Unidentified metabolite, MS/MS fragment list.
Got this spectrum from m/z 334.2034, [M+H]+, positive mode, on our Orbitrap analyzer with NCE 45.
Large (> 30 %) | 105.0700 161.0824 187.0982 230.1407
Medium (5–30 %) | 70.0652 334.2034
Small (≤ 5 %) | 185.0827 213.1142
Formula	C20H23N5
Smiles	CC(Nc1nc(N2CCNCC2)nc2ccccc12)c1ccccc1
